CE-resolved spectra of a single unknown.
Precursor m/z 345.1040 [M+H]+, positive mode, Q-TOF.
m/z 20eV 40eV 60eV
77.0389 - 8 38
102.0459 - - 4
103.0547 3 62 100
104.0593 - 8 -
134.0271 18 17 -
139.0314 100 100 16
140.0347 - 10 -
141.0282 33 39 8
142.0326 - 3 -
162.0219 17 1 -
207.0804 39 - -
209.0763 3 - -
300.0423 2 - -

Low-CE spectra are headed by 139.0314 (C8H8Cl+); high-CE spectra are headed by 103.0547 (C8H7+).
Proposed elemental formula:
C15H21ClN2O3S
Any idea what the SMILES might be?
CC(NC(=O)CS(=O)C(C)c1ccccc1Cl)C(=O)N(C)C
